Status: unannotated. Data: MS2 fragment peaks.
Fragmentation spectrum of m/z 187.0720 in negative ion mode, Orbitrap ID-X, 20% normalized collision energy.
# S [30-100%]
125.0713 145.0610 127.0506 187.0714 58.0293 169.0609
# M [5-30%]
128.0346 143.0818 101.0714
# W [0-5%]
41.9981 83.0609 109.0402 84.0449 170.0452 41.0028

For [M-H]- the neutral molecule weighs 187.0720 + 1.0073 = 188.0793.
Note: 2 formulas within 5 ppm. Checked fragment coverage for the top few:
C7H12N2O4 -2.3 ppm, 100%
C8H13FN2S +4.9 ppm, 1%
m/z 125.0713 -> C6H9N2O- (from C7H12N2O4); no match within C8H13FN2S.
In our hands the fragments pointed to C7H12N2O4: -2.3 ppm, RDBE 3.
The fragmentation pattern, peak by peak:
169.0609 C7H9N2O3-, loss of water (H2O)
145.0610 C5H9N2O3-, loss of ketene (C2H2O)
143.0818 C6H11N2O2-, loss of carbon dioxide (CO2)
128.0346 C5H6NO3-, loss of C2H5NO
127.0506 C5H7N2O2-, loss of C2H4O2
125.0713 C6H9N2O-, loss of CH2O3
101.0714 C4H9N2O-, loss of C3H2O3
58.0293 C2H4NO-, loss of pyroglutamic acid (C5H7NO3)
41.9981 CNO-, loss of C6H11NO3; cyanate
Assign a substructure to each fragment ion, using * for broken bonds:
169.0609 *C(=O)C(CCC(N)=O)NC(C)=O
145.0610 *NC(CCC(N)=O)C(=O)O
143.0818 *C(CCC(N)=O)NC(C)=O
101.0714 *NC(*)CCC(N)=O
Biosynthetic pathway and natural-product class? Amino acids and Peptides > Small peptides > Dipeptides
List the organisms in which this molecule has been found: Caenorhabditis elegans
Pretty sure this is N-Acetyl-L-glutamine, C7H12N2O4, SMILES CC(=O)NC(CCC(N)=O)C(=O)O.
